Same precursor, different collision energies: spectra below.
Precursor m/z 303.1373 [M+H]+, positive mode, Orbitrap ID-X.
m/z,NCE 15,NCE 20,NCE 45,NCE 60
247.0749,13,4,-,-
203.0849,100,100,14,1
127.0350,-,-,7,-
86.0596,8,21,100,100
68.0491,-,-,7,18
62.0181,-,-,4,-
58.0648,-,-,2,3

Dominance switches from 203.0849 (C8H15N2O2S+) to 86.0596 (C4H8NO+) across the collision energy range.
FORMULA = C13H22N2O4S
SMILES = CC(C)(C)OC(=O)N1CC(O)CC1C(=O)N1CCSC1
